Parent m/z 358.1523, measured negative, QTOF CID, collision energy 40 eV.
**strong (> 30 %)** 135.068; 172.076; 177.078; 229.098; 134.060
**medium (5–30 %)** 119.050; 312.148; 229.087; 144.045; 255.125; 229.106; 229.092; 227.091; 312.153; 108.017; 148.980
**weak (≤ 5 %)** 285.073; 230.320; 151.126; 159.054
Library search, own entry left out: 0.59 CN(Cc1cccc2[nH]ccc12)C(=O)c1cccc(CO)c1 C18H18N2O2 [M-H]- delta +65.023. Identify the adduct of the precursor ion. [M+HCOO]-. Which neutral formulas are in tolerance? C16H19N5O2 (+0.7 ppm), C15H24ClN3O2 (-5.1 ppm), C9H24FN7S2 (+7.1 ppm), C10H24ClN5O4 (+7.7 ppm); 25 CHNOPSFCl formulas within 10 ppm. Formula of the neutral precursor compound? C16H19N5O2. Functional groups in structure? amide, benzene ring, pyrrolidine. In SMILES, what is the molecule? CNC(=O)c1cccc(C(=O)N2CCCC2c2nncn2C)c1.
